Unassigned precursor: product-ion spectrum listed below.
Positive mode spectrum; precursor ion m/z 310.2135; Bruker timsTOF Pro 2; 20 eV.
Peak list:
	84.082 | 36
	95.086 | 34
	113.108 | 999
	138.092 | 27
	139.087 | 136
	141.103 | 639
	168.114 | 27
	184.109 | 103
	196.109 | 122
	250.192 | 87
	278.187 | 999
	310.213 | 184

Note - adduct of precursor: [M+H]+. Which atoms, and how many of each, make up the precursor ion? C16H28N3O3+. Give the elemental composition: C16H27N3O3. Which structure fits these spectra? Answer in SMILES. COC1CCC(CNC(=O)N2CCN(C3CC3)C(=O)C2)CC1.
